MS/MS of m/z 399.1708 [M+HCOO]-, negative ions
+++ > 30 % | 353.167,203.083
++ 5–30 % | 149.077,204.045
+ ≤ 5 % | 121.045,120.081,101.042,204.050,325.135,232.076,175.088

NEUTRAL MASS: 354.1744
FORMULA: C21H23FN2O2
FRAGMENTS: 353.167 C21H22FN2O2-; 203.083 C11H11N2O2-; 149.077 C10H10F-
SMILES: Cc1cccc(C)c1NC(=O)CNC(=O)C1(c2cccc(F)c2)CCC1
INSTRUMENT: Bruker timsTOF Pro 2
COLLISION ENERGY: 20/40/60 eV combined
CCS: 193.0
